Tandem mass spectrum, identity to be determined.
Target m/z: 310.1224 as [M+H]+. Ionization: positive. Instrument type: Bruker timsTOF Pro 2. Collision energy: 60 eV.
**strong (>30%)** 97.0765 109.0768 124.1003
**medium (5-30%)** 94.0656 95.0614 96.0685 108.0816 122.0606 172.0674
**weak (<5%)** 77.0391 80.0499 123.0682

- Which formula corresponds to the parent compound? C14H19N3O3S
- Give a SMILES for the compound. CCn1nc(C)c(S(=O)(=O)Nc2c(C)cccc2O)c1C
